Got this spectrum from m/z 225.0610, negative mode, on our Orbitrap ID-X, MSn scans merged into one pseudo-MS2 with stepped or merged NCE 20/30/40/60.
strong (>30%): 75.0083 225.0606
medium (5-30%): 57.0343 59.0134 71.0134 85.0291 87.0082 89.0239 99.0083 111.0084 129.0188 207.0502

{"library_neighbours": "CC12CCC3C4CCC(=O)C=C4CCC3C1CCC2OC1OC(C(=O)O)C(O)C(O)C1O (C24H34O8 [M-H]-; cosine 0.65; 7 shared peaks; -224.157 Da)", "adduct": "[M-H]-", "formula": "C7H14O8", "smiles": "O=C(O)C(O)C(O)C(O)C(O)C(O)CO", "name": "Glucoheptonic acid"}
